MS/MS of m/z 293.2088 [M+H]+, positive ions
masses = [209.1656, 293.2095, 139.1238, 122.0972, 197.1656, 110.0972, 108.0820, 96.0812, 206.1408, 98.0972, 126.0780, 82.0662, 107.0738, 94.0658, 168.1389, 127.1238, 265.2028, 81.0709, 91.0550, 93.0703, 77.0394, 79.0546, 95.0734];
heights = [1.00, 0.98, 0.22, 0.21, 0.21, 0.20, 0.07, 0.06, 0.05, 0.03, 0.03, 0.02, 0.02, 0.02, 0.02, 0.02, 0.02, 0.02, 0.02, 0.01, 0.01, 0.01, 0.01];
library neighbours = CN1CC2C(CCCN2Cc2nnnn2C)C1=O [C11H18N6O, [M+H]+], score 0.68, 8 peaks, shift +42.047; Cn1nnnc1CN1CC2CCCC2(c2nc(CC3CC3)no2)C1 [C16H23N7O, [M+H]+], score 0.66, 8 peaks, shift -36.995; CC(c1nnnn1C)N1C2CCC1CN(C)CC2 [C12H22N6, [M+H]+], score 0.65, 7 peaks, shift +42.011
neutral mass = 292.2012
formula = C14H24N6O
fragments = 209.1656 C12H21N2O+, 206.1408 C10H16N5+, 197.1656 C11H21N2O+, 139.1238 C8H15N2+, 122.0972 C8H12N+, 110.0972 C7H12N+, 108.0820 C7H10N+, 96.0812 C6H10N+
smiles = CC(C)C(=O)NC1CC12CCN(Cc1nnn(C)n1)CC2
instrument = Bruker timsTOF Pro 2
collision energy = stepped 20/40/60 eV
ccs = 171.1
